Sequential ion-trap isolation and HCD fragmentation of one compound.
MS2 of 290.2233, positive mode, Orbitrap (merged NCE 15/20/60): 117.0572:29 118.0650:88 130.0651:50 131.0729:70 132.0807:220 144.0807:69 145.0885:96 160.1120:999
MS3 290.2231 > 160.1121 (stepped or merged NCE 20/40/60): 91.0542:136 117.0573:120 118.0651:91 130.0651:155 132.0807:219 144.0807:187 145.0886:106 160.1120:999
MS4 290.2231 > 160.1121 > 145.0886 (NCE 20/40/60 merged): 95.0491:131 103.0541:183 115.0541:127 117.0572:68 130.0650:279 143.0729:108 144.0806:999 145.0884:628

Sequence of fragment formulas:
C17H28N3O+ -(C6H14N2O)-> C11H14N+ -(CH3)-> C10H11N+
Q: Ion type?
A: [M+H]+
Q: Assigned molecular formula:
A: C17H27N3O
Q: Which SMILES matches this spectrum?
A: CC(C)NC(=O)CCNC1CCCN(C)c2ccccc21
